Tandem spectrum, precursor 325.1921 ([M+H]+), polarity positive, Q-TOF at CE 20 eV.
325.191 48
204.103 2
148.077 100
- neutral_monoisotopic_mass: 324.1838
- Give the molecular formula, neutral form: C20H24N2O2
- Proposed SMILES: CN(C)c1ccc(C(=O)N2CCC(Oc3ccccc3)CC2)cc1
